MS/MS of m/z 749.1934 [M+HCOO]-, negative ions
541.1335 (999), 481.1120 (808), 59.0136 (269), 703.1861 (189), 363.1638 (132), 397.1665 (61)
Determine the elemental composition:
C33H36O17
Write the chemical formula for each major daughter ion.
541.1335 C27H25O12-; 481.1120 C25H21O10-; 59.0136 C2H3O2-
So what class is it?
Phenylpropanoids and polyketides > Flavonoids > Flavonoid glycosides
Substructures:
ester, phenol, alcohol, methoxy, glycoside, benzene ring
Best-matching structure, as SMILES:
COc1c(C2OCC(OC(C)=O)C(OC(C)=O)C2OC(C)=O)c(O)cc2oc(-c3ccc(OC4OC(CO)C(O)C(O)C4O)cc3)cc(=O)c12
Which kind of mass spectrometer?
Orbitrap ID-X
CE:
15% (normalized)
